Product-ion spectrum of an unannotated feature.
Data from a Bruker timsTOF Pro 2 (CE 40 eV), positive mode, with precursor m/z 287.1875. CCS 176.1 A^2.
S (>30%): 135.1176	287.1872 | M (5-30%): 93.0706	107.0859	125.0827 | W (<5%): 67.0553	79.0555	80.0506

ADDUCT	[M+H]+
FRAGMENTS	135.1176 C10H15+, 125.0827 C5H9N4+, 93.0706 C7H9+
FORMULA	C16H22N4O
RDBE	8
NAME	5-(adamantane-2-carbonyl)-4H,5H,6H,7H-[1,2,3]triazolo[1,5-a]pyrazine
SMILES	O=C(C1C2CC3CC(C2)CC1C3)N1CCn2nncc2C1
